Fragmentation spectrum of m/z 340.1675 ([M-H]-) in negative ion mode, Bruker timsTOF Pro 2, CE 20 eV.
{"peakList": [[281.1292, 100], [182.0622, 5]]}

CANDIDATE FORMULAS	C19H23N3O3 (+2.4 ppm), C18H28ClNO3 (-2.9 ppm), C14H32ClN3S2 (+6.3 ppm); 41 CHNOPSFCl formulas within 10 ppm
FORMULA	C19H23N3O3
PRECURSOR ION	C19H22N3O3-
GROUPS	amide; alcohol; benzene ring; pyridine; piperidine
SMILES	NC(=O)CC1(O)CCCN(C(=O)CCc2ccc3ccccc3n2)C1
